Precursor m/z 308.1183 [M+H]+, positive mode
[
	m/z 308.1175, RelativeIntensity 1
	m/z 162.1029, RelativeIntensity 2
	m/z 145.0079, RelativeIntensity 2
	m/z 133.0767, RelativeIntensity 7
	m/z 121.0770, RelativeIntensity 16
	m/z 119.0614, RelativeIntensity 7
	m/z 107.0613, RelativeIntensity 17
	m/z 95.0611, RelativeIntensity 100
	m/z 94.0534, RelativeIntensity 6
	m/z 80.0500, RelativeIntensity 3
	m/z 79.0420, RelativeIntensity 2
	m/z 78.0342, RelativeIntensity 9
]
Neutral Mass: 307.1103
Candidate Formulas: C14H23Cl2NO2 (+1.4 ppm), C13H17N5O2S (+2.4 ppm), C10H15F6N3O (-3.0 ppm), C8H18ClN9S (+5.2 ppm); 39 CHNOPSFCl formulas within 10 ppm
Formula: C13H17N5O2S
Groups: sulfonamide, pyridine, piperazine, pyrazole
Smiles: Cn1nccc1S(=O)(=O)N1CCN(c2ccccn2)CC1
Instrument: Bruker timsTOF Pro 2
Collision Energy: 40 eV
Ccs: 165.3
